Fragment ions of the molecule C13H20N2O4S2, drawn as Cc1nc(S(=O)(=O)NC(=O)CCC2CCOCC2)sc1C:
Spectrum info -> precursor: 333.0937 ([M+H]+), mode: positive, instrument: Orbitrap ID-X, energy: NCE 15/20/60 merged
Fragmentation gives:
dominant, above 30% of base peak: 95.085 [C7H11+], 193.010 [C5H9N2O2S2+] | intermediate, 5-30%: 53.038 [C4H5+], 67.054 [C5H7+], 70.995, 79.054 [C6H7+], 93.070 [C7H9+], 123.080 [C8H11O+], 141.091 [C8H13O2+], 193.994, 333.094 [C13H21N2O4S2+] | minor, below 5%: 43.018 [C2H3O+], 55.054 [C4H7+], 81.070 [C6H9+], 90.967, 91.054 [C7H7+], 95.049 [C6H7O+], 97.065 [C6H9O+], 105.070 [C8H9+], 128.016 [C5H6NOS+]
